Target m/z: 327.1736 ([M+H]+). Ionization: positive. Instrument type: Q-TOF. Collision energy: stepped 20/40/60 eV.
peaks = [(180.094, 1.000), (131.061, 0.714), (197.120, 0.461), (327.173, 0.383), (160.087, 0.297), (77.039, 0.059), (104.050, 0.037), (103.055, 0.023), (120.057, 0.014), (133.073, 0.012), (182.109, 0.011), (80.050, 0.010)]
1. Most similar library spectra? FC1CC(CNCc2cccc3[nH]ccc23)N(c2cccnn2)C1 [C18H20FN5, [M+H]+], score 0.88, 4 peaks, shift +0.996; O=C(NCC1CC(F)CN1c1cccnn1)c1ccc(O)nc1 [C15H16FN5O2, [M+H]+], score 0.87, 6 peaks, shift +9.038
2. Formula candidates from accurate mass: C17H19FN6 (+2.5 ppm), C16H29ClF2S (+5.1 ppm), C18H24F2O3 (-9.3 ppm); 38 CHNOPSFCl formulas within 10 ppm
3. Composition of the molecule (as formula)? C17H19FN6
4. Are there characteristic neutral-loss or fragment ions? 77.039 = phenyl
5. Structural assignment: FC1CC(CNCc2cccc3cn[nH]c23)N(c2cccnn2)C1
